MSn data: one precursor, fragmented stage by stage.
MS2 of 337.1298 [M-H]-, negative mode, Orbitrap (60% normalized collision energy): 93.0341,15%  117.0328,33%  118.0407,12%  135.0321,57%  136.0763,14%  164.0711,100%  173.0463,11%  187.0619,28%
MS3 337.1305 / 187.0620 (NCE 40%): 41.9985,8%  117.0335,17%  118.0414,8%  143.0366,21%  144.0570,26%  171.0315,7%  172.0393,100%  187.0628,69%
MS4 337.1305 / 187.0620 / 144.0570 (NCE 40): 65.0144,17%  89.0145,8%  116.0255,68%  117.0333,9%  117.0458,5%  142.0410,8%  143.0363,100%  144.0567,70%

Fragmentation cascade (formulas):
C18H17N4O3-, minus C9H10O2 gives C9H7N4O-, minus CHNO gives C8H6N3-
formula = C18H18N4O3
smiles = CCN(Cc1ccc2c(c1)OCCO2)C(=O)c1cnc2nc[nH]c2c1
